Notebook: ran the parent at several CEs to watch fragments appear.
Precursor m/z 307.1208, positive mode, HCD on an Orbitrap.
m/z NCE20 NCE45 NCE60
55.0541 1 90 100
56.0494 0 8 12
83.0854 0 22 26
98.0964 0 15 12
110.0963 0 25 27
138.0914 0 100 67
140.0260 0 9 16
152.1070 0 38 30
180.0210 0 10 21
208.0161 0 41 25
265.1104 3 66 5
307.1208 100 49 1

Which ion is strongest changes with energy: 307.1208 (C16H20ClN2O2+) at the low end, 55.0541 (C4H7+) at the high end.
Question: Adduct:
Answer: [M+H]+
Question: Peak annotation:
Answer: 265.1104 C14H18ClN2O+; 208.0161 C10H7ClNO2+; 180.0210 C9H7ClNO+; 152.1070 C9H14NO+; 140.0260 C7H7ClN+; 138.0914 C8H12NO+; 110.0963 C7H12N+; 98.0964 C6H12N+
Question: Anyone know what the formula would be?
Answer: C16H19ClN2O2
Question: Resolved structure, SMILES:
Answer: O=C1CC(N2CCCCCC2)C(=O)N1c1ccc(Cl)cc1
